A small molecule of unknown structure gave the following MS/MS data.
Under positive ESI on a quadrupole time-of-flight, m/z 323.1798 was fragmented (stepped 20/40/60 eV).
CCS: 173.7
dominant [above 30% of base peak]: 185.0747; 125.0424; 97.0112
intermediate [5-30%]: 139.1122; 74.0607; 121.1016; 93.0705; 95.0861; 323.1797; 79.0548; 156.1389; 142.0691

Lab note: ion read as [M+H]+, so M = 323.1798 - 1.0073 = 322.1725 Da.
28 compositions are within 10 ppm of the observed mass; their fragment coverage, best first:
C14H27FN2O3S -0.4 ppm, 100%
C17H26N2O2S +3.2 ppm, 100%
C10H23FN8OS +8.0 ppm, 100%
C15H28FO4P +5.0 ppm, 61%
Rather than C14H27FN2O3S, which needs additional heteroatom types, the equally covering C17H26N2O2S is selected (+3.2 ppm, RDBE 6).
Reading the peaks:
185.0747 C8H13N2OS+, loss of C9H14O
139.1122 C9H15O+, loss of C8H12N2OS
125.0424 C7H9S+, loss of C10H18N2O2
97.0112 C5H5S+, loss of C12H22N2O2
74.0607 C3H8NO+, loss of C14H19NOS
Fragment-to-structure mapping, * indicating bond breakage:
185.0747 *NC(=O)NCC(C)c1ccsc1
139.1122 *C1CCOC2(CCCC2)C1
125.0424 *CC(C)c1ccsc1
97.0112 *C(*)c1ccsc1
Output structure CC(CNC(=O)NC1CCOC2(CCCC2)C1)c1ccsc1, formula C17H26N2O2S.
A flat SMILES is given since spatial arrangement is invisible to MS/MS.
